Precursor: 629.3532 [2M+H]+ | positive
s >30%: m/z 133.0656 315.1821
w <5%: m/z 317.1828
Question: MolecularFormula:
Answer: C17H22N4O2
Question: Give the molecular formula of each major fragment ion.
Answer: 315.1821 C17H23N4O2+; 133.0656 C9H9O+
Question: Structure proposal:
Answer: CC(C)c1nnc(CNC(=O)C2OCCc3ccccc32)n1C
Question: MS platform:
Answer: Bruker timsTOF Pro 2
Question: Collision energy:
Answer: stepped 20/40/60 eV
Question: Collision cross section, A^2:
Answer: 242.0
